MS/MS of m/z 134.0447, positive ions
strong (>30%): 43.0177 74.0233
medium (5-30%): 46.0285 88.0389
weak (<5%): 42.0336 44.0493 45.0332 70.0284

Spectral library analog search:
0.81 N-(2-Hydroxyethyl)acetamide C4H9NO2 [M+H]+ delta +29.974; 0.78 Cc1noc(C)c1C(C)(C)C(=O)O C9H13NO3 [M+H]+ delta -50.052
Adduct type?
[M+H]+
Candidate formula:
C4H7NO4
Precursor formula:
C4H8NO4+
Major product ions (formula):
88.0389 C3H6NO2+; 74.0233 C2H4NO2+; 46.0285 CH4NO+; 44.0493 C2H6N+; 43.0177 C2H3O+
Likely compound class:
Amino acids, peptides, and analogues
Natural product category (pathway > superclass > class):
Amino acids and Peptides; Small peptides
Structural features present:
carboxylic acid; primary amine
Known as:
L-aspartic acid
Molecular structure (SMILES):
NC(CC(=O)O)C(=O)O
Natural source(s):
Caenorhabditis elegans, Homo sapiens and 21 more
Instrument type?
Orbitrap ID-X
Energy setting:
NCE 60
